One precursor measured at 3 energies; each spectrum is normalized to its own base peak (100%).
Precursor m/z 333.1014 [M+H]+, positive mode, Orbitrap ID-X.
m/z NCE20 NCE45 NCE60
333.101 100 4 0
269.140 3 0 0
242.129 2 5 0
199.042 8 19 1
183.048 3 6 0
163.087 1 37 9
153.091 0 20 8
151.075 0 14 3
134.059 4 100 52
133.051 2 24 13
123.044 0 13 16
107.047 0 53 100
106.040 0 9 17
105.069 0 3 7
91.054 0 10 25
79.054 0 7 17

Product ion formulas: 199.042 C9H11O3S+, 134.059 C6H6N4+, 133.051 C6H5N4+, 91.054 C7H7+, 79.054 C6H7+
Write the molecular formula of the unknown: C15H16N4O3S
Proposed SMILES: CCOc1ccc(S(=O)(=O)Nc2cnc3ccnn3c2)cc1C
